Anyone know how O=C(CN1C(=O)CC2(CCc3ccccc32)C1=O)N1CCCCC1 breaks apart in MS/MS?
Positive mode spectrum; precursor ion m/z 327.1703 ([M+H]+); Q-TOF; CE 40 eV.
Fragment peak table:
86.0967 77
128.0629 12
129.0707 89
143.0864 58
157.0656 100
158.0974 3
169.0982 6
186.0920 67
CCS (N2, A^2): 176.3
